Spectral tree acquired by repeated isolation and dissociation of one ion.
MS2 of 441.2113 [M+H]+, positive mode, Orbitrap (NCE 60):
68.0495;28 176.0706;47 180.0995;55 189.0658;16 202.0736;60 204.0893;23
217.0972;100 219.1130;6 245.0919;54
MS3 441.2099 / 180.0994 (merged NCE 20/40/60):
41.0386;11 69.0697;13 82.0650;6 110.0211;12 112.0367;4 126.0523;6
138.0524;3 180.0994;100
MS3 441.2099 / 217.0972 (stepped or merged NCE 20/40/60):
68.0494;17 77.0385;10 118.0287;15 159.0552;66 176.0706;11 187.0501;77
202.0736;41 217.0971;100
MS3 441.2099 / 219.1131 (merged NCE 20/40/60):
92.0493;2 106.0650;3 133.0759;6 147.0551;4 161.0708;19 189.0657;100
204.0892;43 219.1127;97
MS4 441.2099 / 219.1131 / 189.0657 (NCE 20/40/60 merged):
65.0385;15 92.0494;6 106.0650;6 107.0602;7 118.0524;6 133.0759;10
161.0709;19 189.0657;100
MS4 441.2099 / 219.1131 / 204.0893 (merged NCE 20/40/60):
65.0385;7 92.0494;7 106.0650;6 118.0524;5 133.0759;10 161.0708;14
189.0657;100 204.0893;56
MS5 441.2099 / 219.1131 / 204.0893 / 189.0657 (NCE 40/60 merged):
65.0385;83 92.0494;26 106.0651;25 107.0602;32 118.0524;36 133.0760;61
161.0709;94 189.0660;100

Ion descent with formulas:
C21H28F3N4O3+, minus C13H15N3O3 gives C8H13F3N+
C21H28F3N4O3+, minus C9H15F3N2O gives C12H13N2O2+
C21H28F3N4O3+, minus C9H13F3N2O gives C12H15N2O2+, minus C2H6 gives C10H9N2O2+
C21H28F3N4O3+, minus C9H13F3N2O gives C12H15N2O2+, minus CH3 gives C11H12N2O2+, minus CH3 gives C10H9N2O2+
1. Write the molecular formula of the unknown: C21H27F3N4O3
2. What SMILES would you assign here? COc1ccc(OC)c(-c2cc(C(=O)NCC3CCN(CC(F)(F)F)CC3)n(C)n2)c1
